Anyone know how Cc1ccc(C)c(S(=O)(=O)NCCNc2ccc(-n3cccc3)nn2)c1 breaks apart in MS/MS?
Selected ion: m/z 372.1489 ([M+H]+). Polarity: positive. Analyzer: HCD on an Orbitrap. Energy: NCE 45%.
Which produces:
Low abundance: [119.060	158.071 [C9H8N3+]	170.071 [C10H8N3+]	185.082 [C10H9N4+]]
Less abundant: [107.060 [C6H7N2+]	123.080	133.076	144.056 [C8H6N3+]	160.074 [C8H8N4+]	160.087	161.082 [C8H9N4+]	174.090 [C9H10N4+]	186.090 [C10H10N4+]]
Abundant: [105.070 [C8H9+]	173.082 [C9H9N4+]	187.098 [C10H11N4+]]
